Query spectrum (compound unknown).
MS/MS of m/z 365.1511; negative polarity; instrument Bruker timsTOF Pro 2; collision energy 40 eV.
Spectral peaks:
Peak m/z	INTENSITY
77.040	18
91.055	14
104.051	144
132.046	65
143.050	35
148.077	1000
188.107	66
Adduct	[M-H]-
Formula	C21H22N2O4
Smiles	CC(=O)N1CCc2ccccc2C1CC(=O)NCc1cccc(C(=O)O)c1
